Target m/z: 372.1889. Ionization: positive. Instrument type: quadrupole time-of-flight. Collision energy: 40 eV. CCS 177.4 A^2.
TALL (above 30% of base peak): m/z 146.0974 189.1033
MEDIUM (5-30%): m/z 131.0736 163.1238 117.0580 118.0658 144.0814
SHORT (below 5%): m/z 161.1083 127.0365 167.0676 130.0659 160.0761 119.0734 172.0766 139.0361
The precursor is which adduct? [M+H]+. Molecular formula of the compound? C21H23F2N3O. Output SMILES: c1cc(F)cc(F)c1C1(CNC(=O)N2CCC(c3ccccn3)CC2)CC1.
